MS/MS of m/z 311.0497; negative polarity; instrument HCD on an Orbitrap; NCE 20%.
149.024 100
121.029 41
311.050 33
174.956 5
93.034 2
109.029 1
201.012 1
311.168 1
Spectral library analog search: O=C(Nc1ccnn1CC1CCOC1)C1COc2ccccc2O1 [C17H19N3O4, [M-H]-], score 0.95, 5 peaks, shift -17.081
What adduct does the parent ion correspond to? [M-H]-
Q: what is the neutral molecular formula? C16H12N2O3S
Assign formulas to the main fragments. 149.024 C8H5O3-; 121.029 C7H5O2-
2D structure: O=C(Nc1ccc2ncsc2c1)C1COc2ccccc2O1
